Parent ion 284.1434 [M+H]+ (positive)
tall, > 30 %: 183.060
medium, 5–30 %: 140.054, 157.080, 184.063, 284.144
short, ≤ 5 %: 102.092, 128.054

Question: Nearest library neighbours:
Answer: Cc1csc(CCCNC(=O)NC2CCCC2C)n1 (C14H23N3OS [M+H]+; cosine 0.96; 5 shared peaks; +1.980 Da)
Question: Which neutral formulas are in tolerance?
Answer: C13H21N3O2S (+2.4 ppm), C8H16F3N7O (-2.5 ppm), C12H23ClFNO3 (+3.8 ppm), C14H22NO3P (+8.5 ppm), C10H25N3O2S2 (-9.5 ppm); 19 CHNOPSFCl formulas within 10 ppm
Question: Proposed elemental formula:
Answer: C13H21N3O2S
Question: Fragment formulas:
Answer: 183.060 C8H11N2OS+; 157.080 C7H13N2S+; 140.054 C7H10NS+
Question: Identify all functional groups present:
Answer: urea; thiazole
Question: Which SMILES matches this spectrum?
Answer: c1sc(C(C)CNC(=O)NC2CCOCC2)nc1C
Question: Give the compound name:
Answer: 3-[2-(4-methyl-1,3-thiazol-2-yl)propyl]-1-(oxan-4-yl)urea
Question: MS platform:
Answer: Bruker timsTOF Pro 2
Question: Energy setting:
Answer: 20 eV
Question: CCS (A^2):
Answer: 168.6
